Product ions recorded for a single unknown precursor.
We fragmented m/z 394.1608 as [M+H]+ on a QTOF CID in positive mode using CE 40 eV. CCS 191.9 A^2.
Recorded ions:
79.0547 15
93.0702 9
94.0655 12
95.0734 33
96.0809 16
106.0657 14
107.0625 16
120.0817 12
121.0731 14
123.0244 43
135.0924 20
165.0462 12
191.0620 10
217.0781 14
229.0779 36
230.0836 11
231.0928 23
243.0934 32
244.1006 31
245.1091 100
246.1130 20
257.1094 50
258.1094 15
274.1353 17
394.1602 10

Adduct [M+H]+ -> M = 394.1608 - 1.0073 = 393.1535 Da
112 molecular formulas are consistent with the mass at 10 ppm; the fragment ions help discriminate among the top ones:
C19H22ClF2N5 +0.9 ppm, 98%
C20H28NO3PS +2.0 ppm, 100%
C17H18F3N7O +2.6 ppm, 98%
C19H24FN3O3S +3.3 ppm, 100%
C19H19N7O3 -3.6 ppm, 97%
Tie-break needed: C19H24FN3O3S = C20H28NO3PS on fragment coverage. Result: C19H24FN3O3S (+3.3 ppm, RDBE 9).
Peak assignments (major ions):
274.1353 C15H17FN3O+, loss of C4H8O2S
257.1094 C15H14FN2O+, loss of C4H11NO2S
245.1091 C14H14FN2O+, loss of C5H11NO2S
243.0934 C14H12FN2O+, loss of C5H13NO2S
231.0928 C13H12FN2O+, loss of C6H13NO2S
229.0779 C13H10FN2O+, loss of C6H15NO2S
95.0734 C6H9N+, loss of C13H16FN2O3S
Answer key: 6-(butane-1-sulfonyl)-1-[5-(3-fluorophenyl)-1,3,4-oxadiazol-2-yl]-6-azaspiro[2.5]octane (C19H24FN3O3S); SMILES CCCCS(=O)(=O)N1CCC2(CC1)CC2c1nnc(-c2cccc(F)c2)o1
